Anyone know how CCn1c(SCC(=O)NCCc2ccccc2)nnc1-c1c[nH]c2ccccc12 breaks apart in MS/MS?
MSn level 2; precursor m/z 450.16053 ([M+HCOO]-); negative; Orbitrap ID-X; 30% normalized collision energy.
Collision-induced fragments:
141.04538 5
211.09787 45 C12H11N4-
242.06213 100
283.06494 4 C14H11N4OS-
304.15561 3
404.15414 34 C22H22N5OS-
